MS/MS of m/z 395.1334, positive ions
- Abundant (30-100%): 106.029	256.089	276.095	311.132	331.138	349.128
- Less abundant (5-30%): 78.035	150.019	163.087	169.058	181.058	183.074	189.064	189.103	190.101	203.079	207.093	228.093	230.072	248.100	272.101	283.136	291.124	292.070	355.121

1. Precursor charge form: [M+H]+
2. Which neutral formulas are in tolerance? C18H17F3N4O3 (+2.2 ppm), C16H25F2N2O3PS (-7.7 ppm), C15H27Cl2F3N2S (+9.4 ppm); 166 CHNOPSFCl formulas within 10 ppm
3. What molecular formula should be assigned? C18H17F3N4O3
4. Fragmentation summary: 349.128 C17H16F3N4O+; 291.124 C17H15N4O+; 272.101 C12H13F3N3O+; 230.072 C12H9FN3O+; 203.079 C9H10F3N2+; 189.064 C8H8F3N2+; 181.058 C9H7F2N2+; 150.019 C7H4NO3+
5. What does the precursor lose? CH2O2 (formic acid (or H2O + CO)) to 349.128
6. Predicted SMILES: O=C(O)c1ccc(C(=O)N2CCCN(c3ccc(C(F)(F)F)cn3)CC2)cn1
7. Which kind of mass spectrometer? Bruker timsTOF Pro 2
8. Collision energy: 40 eV
9. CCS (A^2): 186.9
